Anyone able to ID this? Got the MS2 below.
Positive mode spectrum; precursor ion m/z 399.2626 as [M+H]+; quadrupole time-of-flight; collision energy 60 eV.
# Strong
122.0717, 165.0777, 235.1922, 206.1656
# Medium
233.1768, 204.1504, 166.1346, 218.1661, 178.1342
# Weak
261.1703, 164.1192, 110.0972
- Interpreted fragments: 235.1922 C13H23N4+, 233.1768 C13H21N4+, 206.1656 C12H20N3+, 165.0777 C7H9N4O+, 122.0717 C6H8N3+
- What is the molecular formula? C20H30N8O
- What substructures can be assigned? urea; piperidine
- Predicted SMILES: O=C(NCc1nnc2n1CCC2)N1CCCC(c2n[nH]c(C3CCCCC3)n2)C1
